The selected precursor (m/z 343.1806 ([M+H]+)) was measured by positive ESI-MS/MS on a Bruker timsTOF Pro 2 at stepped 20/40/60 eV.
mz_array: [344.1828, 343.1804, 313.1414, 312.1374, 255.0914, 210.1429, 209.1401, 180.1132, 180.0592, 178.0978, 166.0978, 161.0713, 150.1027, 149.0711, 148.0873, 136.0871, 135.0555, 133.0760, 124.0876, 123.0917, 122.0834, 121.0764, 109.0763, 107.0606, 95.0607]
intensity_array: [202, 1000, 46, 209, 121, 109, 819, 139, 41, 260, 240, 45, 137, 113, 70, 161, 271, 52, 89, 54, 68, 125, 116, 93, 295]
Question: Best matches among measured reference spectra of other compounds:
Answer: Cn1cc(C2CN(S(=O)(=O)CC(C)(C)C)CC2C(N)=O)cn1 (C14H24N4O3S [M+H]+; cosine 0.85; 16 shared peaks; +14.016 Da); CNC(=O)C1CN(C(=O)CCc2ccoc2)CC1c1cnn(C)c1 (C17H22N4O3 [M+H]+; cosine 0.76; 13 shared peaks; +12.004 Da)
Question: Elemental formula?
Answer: C15H26N4O3S
Question: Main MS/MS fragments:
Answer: 209.1401 C10H17N4O+; 178.0978 C9H12N3O+; 166.0978 C8H12N3O+; 135.0555 C7H7N2O+; 95.0607 C5H7N2+
Question: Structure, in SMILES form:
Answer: CNC(=O)C1CN(S(=O)(=O)CC(C)(C)C)CC1c1cnn(C)c1
